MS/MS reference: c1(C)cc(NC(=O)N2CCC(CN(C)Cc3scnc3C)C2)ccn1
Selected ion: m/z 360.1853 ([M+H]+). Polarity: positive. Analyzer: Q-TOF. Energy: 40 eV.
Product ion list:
226.1376:6[C11H20N3S+] 135.0559:100[C7H7N2O+] 125.1080:6[C7H13N2+] 115.1237:4[C6H15N2+] 112.0221:35[C5H6NS+] 84.0814:2[C5H10N+]
CCS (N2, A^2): 265.4
